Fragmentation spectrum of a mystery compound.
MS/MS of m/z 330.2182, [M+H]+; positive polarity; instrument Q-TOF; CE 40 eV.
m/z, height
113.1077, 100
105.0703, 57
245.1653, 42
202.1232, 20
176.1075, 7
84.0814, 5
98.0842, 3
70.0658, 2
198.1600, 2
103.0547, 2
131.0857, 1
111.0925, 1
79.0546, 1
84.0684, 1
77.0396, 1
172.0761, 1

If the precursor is [M+H]+, then M = 330.2182 - 1.0073 = 329.2109 Da.
Within 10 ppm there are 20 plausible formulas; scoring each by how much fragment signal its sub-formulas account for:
C10H29FN7O2P +1.5 ppm, 72%
C19H27N3O2 +1.8 ppm, 95%
C9H25F2N9O2 +3.0 ppm, 71%
C12H24FN9O +6.5 ppm, 95%
Parsimony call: C19H27N3O2 (+1.8 ppm, RDBE 8) beats C12H24FN9O, which covers the fragments equally but needs more heteroatom kinds.
Which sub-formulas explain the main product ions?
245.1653 C15H21N2O+, loss of C4H7NO
202.1232 C13H16NO+, loss of C6H12N2O
176.1075 C11H14NO+, loss of C8H14N2O
113.1077 C6H13N2+, loss of C13H15NO2
105.0703 C8H9+, loss of C11H19N3O2
98.0842 C5H10N2+, loss of C14H18NO2
84.0814 C5H10N+, loss of C14H18N2O2
Fragment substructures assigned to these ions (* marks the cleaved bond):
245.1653 *C(C)N1CCN(C(=O)Cc2ccccc2C)CC1
202.1232 *CCN(CC*)C(=O)Cc1ccccc1C
113.1077 *C(C)N1CCN(*)CC1
105.0703 *Cc1ccccc1C
Match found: C19H27N3O2 / c1ccc(CC(=O)N2CCN(C(C)C(=O)NCC=C)CC2)c(C)c1
